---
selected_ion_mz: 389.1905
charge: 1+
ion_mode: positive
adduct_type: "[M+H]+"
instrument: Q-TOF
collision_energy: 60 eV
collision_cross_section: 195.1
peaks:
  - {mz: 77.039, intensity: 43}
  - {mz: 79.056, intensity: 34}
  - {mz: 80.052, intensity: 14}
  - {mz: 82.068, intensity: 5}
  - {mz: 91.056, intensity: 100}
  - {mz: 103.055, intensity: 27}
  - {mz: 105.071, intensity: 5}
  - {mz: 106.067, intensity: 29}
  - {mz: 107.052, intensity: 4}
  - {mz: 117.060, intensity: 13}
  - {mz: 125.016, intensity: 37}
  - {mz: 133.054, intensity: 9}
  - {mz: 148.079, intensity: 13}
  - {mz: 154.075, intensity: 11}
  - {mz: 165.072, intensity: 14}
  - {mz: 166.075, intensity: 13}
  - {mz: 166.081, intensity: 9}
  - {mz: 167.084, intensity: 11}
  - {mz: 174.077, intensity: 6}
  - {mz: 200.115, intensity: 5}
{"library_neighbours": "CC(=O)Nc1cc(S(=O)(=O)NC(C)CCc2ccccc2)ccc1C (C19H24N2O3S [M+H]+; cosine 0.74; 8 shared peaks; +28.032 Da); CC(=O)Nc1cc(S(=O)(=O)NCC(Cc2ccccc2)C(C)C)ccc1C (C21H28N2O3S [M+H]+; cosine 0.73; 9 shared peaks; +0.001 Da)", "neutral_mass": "388.1821", "candidate_formulas": "C14H34ClN4O2PS (+0.9 ppm), C21H28N2O3S (+3.0 ppm), C13H27ClF2N6O3 (+8.0 ppm), C15H25FN6O5 (-9.8 ppm); 94 CHNOPSFCl formulas within 10 ppm", "formula": "C21H28N2O3S", "groups": "amide; sulfonamide; benzene ring", "name": "N-{2-methyl-5-[(1-phenylhexan-3-yl)sulfamoyl]phenyl}acetamide", "smiles": "CCCC(CCc1ccccc1)NS(=O)(=O)c1ccc(C)c(NC(C)=O)c1"}
